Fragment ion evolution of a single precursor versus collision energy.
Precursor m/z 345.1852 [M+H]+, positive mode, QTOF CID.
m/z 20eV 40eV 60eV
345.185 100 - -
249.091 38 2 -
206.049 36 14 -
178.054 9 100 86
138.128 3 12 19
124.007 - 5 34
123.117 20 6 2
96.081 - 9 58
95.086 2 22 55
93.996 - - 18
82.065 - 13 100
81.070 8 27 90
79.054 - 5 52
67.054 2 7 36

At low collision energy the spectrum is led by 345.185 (C16H29N2O4S+); at high energy, 82.065 (C5H8N+) takes over.
What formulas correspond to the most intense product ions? 249.091 C9H17N2O4S+, 206.049 C7H12NO4S+, 178.054 C6H12NO3S+, 138.128 C9H16N+, 123.117 C9H15+, 96.081 C6H10N+, 95.086 C7H11+, 93.996 CH4NO2S+. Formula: C16H28N2O4S. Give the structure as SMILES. COC(=O)C1CCN(S(=O)(=O)N2C(C)CC3CCCCC32)CC1.
